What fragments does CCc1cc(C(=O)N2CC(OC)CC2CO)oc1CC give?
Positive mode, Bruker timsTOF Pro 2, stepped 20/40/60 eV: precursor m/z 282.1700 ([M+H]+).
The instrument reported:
major (30-100%):
151.076 [C9H11O2+]
moderate (5-30%):
95.086 [C7H11+] 114.092 [C6H12NO+] 282.171 [C15H24NO4+]
minor (0-5%):
67.054 [C5H7+] 79.054 [C6H7+] 80.062 [C6H8+] 82.065 [C5H8N+]
Collision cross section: 167.3
